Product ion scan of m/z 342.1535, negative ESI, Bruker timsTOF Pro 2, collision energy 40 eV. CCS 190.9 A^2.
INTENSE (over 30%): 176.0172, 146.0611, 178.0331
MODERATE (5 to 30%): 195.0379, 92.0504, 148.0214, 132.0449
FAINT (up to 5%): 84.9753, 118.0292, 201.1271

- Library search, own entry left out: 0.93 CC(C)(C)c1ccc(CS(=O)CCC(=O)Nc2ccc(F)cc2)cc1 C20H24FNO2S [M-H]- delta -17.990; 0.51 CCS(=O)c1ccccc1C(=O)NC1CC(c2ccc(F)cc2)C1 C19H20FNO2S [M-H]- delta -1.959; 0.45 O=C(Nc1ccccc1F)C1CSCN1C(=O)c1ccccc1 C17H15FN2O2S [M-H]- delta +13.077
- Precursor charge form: [M-H]-
- Assigned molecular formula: C20H25NO2S
- Parent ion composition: C20H24NO2S-
- What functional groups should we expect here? amide, benzene ring
- Elucidated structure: O=S(CCC(=O)Nc1ccccc1)Cc1ccc(C(C)(C)C)cc1
